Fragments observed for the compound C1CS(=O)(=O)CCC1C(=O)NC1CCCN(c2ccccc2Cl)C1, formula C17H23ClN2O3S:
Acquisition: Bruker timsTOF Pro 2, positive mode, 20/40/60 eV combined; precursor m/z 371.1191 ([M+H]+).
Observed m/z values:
Intense (30-100%): 194.0737 [C11H13ClN+], 244.1009 [C11H18NO3S+], 371.1201 [C17H24ClN2O3S+]
Moderate (5-30%): 84.0817 [C5H10N+], 133.0326 [C5H9O2S+], 138.0111 [C7H5ClN+], 140.0267 [C7H7ClN+], 152.0268 [C8H7ClN+], 166.0423 [C9H9ClN+]
Faint (0-5%): 111.0002 [C6H4Cl+], 130.0659 [C9H8N+], 158.0972 [C11H12N+]
CCS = 186.3
